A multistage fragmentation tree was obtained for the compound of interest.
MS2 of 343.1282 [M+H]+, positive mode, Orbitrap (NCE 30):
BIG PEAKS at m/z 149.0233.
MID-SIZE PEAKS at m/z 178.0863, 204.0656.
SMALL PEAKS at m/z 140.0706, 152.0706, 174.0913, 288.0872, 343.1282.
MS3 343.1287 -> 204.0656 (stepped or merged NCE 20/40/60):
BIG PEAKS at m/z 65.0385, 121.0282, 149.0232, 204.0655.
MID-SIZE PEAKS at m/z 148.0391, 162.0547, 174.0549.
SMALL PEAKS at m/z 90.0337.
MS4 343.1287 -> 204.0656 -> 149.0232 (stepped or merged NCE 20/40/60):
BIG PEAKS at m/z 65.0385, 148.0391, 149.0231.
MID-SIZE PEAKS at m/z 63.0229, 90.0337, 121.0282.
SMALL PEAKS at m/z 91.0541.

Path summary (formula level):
C18H19N2O5+ -(C7H9NO2)-> C11H10NO3+ -(C3H5N)-> C8H5O3+
Question: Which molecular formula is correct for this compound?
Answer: C18H18N2O5
Question: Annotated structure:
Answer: C1Oc2ccc(C(=O)N3CC(Oc4cc(C)n(C)c(=O)c4)C3)cc2O1
